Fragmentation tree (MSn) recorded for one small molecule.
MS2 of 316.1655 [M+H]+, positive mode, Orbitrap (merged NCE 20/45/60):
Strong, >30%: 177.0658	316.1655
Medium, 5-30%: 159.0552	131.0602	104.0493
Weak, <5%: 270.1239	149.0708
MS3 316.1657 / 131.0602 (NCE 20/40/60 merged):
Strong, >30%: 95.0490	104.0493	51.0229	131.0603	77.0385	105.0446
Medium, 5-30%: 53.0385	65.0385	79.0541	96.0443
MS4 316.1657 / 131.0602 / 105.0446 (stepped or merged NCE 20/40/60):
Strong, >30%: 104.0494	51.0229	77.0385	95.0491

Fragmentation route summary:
C17H22N3O3+, minus C9H15NO3 gives C8H7N2+, minus C2H2 gives C6H5N2+
Question: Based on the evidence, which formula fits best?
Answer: C17H21N3O3
Question: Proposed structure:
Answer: CCOC(=O)C1CCN(C(=O)c2cn3cc(C)ccc3n2)CC1
